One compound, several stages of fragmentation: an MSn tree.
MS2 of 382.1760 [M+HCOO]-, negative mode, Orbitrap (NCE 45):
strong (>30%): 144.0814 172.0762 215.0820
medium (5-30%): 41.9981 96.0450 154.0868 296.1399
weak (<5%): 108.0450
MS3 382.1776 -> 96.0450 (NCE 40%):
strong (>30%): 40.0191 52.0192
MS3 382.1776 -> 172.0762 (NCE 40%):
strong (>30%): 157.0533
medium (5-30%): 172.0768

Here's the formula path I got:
C21H24N3O4- -(C16H18N2O3)-> C5H6NO-
C21H24N3O4- -(C10H14N2O3)-> C11H10NO-
Determine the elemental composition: C20H23N3O2. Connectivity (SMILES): c1(-c2ccccc2)cc(CCCN(C)C(=O)C2(C#N)CCCC2)on1.
